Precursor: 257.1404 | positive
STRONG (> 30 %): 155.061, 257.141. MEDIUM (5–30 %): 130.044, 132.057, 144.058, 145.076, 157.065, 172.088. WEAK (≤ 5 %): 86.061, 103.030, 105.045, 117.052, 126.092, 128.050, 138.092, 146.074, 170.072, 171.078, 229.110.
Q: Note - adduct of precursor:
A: [M+H]+
Q: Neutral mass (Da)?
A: 256.1324
Q: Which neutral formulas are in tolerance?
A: C14H16N4O (+2.8 ppm), C12H21N2O2P (-3.7 ppm), C11H22F2O2S (+8.8 ppm); 14 CHNOPSFCl formulas within 10 ppm
Q: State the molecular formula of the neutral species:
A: C14H16N4O
Q: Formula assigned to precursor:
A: C14H17N4O+
Q: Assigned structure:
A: N#Cc1ccncc1N1CCC(N2CCCC2=O)C1
Q: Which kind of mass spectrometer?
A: Bruker timsTOF Pro 2
Q: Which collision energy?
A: 20/40/60 eV combined
Q: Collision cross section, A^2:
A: 160.8
